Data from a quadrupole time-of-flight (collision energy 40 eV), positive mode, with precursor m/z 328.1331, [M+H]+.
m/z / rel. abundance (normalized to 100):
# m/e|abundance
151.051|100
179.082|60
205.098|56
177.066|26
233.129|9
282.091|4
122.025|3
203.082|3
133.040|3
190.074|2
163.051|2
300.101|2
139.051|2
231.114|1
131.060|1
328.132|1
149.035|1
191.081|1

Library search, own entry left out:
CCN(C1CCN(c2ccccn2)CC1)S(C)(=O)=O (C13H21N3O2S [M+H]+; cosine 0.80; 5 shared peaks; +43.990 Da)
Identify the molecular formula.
C14H21N3O4S
What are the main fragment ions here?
233.129 C13H17N2O2+, 205.098 C11H13N2O2+, 179.082 C9H11N2O2+, 177.066 C9H9N2O2+, 151.051 C7H7N2O2+
functional_groups:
ester; sulfonamide; pyridine; piperidine
Any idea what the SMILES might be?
CCOC(=O)c1ccc(N2CCC(NS(C)(=O)=O)CC2)nc1
